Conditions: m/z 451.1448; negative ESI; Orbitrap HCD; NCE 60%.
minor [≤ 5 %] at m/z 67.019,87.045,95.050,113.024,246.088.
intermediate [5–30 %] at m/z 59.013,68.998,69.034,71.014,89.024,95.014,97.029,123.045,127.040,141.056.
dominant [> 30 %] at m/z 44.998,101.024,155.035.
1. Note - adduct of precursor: [M+HCOO]-
2. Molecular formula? C17H26O11
3. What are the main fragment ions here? 155.035 C7H7O4-, 101.024 C4H5O3-, 44.998 CHO2-
4. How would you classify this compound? Carbohydrates and carbohydrate conjugates
5. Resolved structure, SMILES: COC(=O)C1=COC(OC2OC(CO)C(O)C(O)C2O)C2C(C)OC(O)CC12
6. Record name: Morroniside
7. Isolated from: Lonicera tatarica, Lonicera japonica and 6 more
